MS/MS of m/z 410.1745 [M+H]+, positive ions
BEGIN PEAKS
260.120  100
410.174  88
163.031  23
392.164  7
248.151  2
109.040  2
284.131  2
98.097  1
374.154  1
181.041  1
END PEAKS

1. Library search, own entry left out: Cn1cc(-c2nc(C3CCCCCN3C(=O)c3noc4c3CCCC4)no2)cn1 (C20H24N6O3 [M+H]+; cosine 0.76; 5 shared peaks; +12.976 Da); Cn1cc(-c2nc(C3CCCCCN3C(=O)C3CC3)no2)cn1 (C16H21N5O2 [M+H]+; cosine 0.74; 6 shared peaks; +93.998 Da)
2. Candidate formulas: C20H20FN7O2 (+2.4 ppm), C11H27Cl2F2N9O (-2.8 ppm), C16H25F2N3O7 (+2.9 ppm), C22H26F3NOS (-3.7 ppm), C11H27F3N7O2PS (+8.7 ppm); 123 CHNOPSFCl formulas within 10 ppm
3. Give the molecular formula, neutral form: C20H20FN7O2
4. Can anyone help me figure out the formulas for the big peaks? 392.164 C20H19FN7O+; 260.120 C14H15FN3O+; 163.031 C8H4FN2O+
5. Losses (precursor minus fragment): H2O (water) to 392.164
6. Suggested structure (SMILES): Cn1cc(-c2nc(C3CCCCCN3C(=O)c3cc(F)cc4[nH]cnc34)no2)cn1
7. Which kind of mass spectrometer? Bruker timsTOF Pro 2
8. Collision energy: 20 eV
9. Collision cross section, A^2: 200.5
